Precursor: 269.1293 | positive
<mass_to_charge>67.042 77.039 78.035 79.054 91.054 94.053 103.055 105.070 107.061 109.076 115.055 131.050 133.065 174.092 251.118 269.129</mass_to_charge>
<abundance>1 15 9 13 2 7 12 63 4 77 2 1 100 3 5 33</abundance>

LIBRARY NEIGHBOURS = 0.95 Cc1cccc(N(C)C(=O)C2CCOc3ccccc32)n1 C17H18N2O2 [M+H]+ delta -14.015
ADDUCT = [M+H]+
FORMULA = C16H16N2O2
SMILES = CN(C(=O)C1CCOc2ccccc21)c1ccccn1
INSTRUMENT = Bruker timsTOF Pro 2
COLLISION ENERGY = 20/40/60 eV combined
CCS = 159.3
